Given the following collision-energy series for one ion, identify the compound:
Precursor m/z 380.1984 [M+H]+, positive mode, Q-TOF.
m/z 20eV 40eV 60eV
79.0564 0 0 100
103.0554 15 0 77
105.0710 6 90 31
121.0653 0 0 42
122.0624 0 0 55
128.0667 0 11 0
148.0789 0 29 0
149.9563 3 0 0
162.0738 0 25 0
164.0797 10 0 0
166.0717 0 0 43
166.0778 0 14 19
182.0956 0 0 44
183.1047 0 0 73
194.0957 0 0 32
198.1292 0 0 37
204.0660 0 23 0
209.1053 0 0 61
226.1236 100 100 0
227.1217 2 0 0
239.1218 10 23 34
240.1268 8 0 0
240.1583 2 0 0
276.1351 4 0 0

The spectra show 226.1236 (C15H16NO+) as the strongest signal at low energy, with 79.0564 (C6H7+) taking its place at high energy.
FRAGMENTS: 226.1236 C15H16NO+; 198.1292 C14H16N+; 183.1047 C13H13N+; 166.0778 C13H10+; 122.0624 C7H8NO+; 121.0653 C8H9O+; 105.0710 C8H9+; 103.0554 C8H7+
FORMULA: C22H25N3O3
SMILES: CC(Oc1ccccc1NCc1noc(C2CCOCC2)n1)c1ccccc1
